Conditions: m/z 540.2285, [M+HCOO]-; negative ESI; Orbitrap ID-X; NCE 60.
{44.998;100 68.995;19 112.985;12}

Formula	C26H33N5O3S
Smiles	C1CN(S(=O)(=O)c2ccc3c(ccn3CCC(=O)N3CCN(c4ccccn4)CC3)c2)CCC1C
Name	3-{5-[(4-METHYLPIPERIDIN-1-YL)SULFONYL]-1H-INDOL-1-YL}-1-[4-(PYRIDIN-2-YL)PIPERAZIN-1-YL]PROPAN-1-ONE
